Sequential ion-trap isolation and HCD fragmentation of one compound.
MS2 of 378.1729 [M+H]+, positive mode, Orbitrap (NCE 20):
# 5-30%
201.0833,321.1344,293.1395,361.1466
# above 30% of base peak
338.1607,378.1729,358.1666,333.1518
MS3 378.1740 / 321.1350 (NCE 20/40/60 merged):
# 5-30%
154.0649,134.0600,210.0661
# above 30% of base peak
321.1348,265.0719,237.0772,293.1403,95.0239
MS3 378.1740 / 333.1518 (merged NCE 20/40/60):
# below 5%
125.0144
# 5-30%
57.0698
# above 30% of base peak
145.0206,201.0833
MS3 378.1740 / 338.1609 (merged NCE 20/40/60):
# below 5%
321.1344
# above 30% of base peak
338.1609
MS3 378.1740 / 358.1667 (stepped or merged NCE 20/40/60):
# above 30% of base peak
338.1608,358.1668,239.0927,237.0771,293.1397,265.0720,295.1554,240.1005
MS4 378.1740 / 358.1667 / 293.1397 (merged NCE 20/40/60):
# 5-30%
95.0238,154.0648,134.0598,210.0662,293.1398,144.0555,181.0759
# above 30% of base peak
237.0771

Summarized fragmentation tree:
C18H22F2N5O2+, minus F2H5N gives C18H17N4O2+
C18H22F2N5O2+, minus CH3NO gives C17H19F2N4O+
C18H22F2N5O2+, minus F2H2 gives C18H20N5O2+
C18H22F2N5O2+, minus FH gives C18H21FN5O2+, minus CH4FNO gives C17H17N4O+
Which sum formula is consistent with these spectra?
C18H21F2N5O2
Elucidated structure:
CC(C)Cn1ncc(C(=O)Nc2ccc3c(c2)CCN3C(N)=O)c1C(F)F
